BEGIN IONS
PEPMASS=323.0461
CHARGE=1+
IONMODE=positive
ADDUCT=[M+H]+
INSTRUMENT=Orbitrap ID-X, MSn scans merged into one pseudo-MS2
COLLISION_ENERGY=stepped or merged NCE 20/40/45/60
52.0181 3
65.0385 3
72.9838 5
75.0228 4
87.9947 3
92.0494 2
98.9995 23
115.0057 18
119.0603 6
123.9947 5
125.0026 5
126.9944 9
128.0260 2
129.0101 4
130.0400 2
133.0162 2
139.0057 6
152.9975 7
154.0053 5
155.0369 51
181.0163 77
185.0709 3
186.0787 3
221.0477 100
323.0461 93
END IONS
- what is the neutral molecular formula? C14H12Cl2N4O
- Fragment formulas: 221.0477 C11H10ClN2O+, 181.0163 C8H6ClN2O+, 155.0369 C7H8ClN2+, 154.0053 C7H5ClNO+, 139.0057 C6H4ClN2+, 123.9947 C6H3ClN+, 119.0603 C7H7N2+, 115.0057 C4H4ClN2+
- Does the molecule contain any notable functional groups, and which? benzene ring, pyrazole, aryl chloride
- Report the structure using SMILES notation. Clc1ccc2oc(N3CC(Cn4cc(Cl)cn4)C3)nc2c1
- What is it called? 5-chloro-2-{3-[(4-chloro-1H-pyrazol-1-yl)methyl]azetidin-1-yl}-1,3-benzoxazole
